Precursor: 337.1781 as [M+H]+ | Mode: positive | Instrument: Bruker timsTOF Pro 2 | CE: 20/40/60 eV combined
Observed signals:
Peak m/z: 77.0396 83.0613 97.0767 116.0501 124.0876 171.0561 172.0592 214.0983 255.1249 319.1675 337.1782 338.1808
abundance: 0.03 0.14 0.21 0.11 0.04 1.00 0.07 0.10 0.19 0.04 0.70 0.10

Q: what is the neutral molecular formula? C18H20N6O
Connectivity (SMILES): Cn1ccnc1C1CNCCN1C(=O)c1cnn(-c2ccccc2)c1
